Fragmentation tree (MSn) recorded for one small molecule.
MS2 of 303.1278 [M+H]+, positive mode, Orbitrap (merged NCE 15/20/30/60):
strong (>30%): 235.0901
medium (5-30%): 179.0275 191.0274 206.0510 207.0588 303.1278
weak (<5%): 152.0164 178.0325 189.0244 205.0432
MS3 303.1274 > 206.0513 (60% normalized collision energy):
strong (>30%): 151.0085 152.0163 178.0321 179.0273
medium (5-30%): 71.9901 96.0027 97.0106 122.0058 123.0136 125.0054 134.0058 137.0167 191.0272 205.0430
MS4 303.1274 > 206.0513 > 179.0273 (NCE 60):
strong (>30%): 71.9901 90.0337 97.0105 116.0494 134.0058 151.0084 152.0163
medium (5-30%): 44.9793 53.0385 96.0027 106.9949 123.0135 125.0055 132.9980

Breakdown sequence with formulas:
C15H19N4OS+ -(C5H9N2)-> C10H10N2OS+ -(C2H3)-> C8H7N2OS+
formula	C15H18N4OS
smiles	c1(OCC)cccc2sc(NCCCn3ccnc3)nc12
name	N-(3-(1H-imidazol-1-yl)propyl)-4-ethoxybenzo[d]thiazol-2-amine
